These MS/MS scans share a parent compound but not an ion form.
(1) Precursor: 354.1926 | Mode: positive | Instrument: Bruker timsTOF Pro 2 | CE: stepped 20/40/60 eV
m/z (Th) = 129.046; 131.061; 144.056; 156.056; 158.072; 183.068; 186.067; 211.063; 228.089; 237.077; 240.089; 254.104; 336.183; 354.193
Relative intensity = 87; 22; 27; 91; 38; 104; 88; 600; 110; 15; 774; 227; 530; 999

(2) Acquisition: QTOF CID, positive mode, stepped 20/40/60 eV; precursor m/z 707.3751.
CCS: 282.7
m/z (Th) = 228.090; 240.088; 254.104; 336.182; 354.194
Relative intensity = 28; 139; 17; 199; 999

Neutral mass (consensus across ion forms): 353.1853 from 354.1926 as [M+H]+, 353.1839 from 707.3751 as [2M+H]+
1. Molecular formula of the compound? C19H23N5O2
2. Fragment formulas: from the [2M+H]+ precursor, 354.194 C19H24N5O2+; 336.182 C19H22N5O+; 240.088 C12H10N5O+
3. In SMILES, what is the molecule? O=c1[nH]c(NCC(O)C2CCCCC2)nc2c1cnn2-c1ccccc1
